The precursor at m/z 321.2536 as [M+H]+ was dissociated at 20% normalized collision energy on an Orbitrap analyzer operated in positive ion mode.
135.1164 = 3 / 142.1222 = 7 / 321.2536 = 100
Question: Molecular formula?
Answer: C19H32N2O2
Question: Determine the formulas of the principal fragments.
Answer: 142.1222 C8H16NO+
Question: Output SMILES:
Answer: C1(CN(C)CC(=O)NC23CC4CC(CC(C4)C2)C3)CCCC1O
